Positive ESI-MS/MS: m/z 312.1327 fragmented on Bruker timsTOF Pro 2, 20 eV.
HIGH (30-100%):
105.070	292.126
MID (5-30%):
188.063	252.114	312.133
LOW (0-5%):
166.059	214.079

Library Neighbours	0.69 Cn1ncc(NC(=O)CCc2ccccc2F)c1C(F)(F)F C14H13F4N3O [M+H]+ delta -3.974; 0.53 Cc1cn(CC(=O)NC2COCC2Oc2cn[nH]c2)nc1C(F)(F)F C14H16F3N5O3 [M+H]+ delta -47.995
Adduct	[M+H]+
Neutral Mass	311.1245
Formula	C15H16F3N3O
Fragments	292.126 C15H16F2N3O+, 252.114 C15H14N3O+, 214.079 C9H10F2N3O+, 188.063 C7H8F2N3O+, 166.059 C5H7F3N3+, 105.070 C8H9+
Neutral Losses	FH (hydrogen fluoride) to 292.126
Rdbe	8
Smiles	CC(CC(=O)Nc1cn(C)nc1C(F)(F)F)c1ccccc1
